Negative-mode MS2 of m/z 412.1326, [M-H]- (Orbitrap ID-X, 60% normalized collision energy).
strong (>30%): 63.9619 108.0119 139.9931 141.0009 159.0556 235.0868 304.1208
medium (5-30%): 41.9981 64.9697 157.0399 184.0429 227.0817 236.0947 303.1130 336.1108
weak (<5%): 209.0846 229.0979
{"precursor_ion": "C21H22N3O4S-", "formula": "C21H23N3O4S", "groups": "amide, sulfonamide, benzene ring", "smiles": "CN(C)S(=O)(=O)c1ccc(C(=O)Nc2ccc3c(c2)N(C(=O)C2CC2)CC3)cc1"}
